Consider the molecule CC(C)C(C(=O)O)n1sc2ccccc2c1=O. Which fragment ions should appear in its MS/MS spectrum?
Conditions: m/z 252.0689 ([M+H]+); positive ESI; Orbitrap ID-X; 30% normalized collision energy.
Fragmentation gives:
# m/z  Abund  ion
55.0542  212  C4H7+
152.0164  166  C7H6NOS+
164.0164  43  C8H6NOS+
206.0633  999  C11H12NOS+
